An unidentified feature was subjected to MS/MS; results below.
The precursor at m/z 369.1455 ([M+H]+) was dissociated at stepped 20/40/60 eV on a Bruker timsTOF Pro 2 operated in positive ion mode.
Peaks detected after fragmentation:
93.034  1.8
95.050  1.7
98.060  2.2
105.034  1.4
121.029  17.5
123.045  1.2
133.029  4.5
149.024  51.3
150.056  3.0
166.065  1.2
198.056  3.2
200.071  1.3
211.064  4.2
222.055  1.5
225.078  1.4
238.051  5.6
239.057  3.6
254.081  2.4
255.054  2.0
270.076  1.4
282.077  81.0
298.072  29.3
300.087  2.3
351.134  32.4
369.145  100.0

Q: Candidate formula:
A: C20H20N2O5
Q: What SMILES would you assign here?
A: COc1ccc(C(=O)N2CCCC2)cc1NC(=O)c1cccc(C(=O)O)c1
